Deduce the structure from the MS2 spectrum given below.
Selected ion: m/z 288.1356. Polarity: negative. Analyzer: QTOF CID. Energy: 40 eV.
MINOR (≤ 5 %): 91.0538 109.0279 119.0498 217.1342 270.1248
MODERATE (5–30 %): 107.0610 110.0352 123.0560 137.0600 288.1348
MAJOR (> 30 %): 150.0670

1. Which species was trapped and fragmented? [M-H]-
2. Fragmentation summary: 150.0670 C7H8N3O-, 137.0600 C8H9O2-, 123.0560 C6H7N2O-, 110.0352 C4H4N3O-, 107.0610 C6H7N2-
3. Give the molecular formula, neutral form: C15H19N3O3
4. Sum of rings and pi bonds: 8
5. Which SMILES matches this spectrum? C1CC2CC1C(C(=O)O)C2NC(=O)c1cnn(C2CC2)c1
6. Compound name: rac-(1R,2S,3R,4S)-3-(1-cyclopropyl-1H-pyrazole-4-amido)bicyclo[2.2.1]heptane-2-carboxylic acid
